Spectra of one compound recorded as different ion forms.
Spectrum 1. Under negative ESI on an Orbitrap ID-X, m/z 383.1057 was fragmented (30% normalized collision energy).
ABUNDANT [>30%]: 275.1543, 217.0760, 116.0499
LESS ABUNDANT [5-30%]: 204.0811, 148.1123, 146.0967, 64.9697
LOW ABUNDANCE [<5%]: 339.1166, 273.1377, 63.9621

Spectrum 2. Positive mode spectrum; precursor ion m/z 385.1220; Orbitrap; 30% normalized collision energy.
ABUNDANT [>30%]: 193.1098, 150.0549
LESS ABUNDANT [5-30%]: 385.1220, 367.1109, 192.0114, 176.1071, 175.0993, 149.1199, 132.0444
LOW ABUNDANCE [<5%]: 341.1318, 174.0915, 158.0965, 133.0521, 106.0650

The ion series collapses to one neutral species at 384.1130 from 383.1057 as [M-H]-; 384.1147 from 385.1220 as [M+H]+.
Question: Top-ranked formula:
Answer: C20H20N2O4S
Question: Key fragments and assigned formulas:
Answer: from the [M+H]+ precursor, 193.1098 C11H15NO2+; 176.1071 C11H14NO+; 150.0549 C8H8NO2+; 149.1199 C10H15N+; 132.0444 C8H6NO+
Question: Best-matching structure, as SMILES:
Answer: CCCCN(c1ccccc1C(=O)O)S(=O)(=O)c1cccc2cccnc12
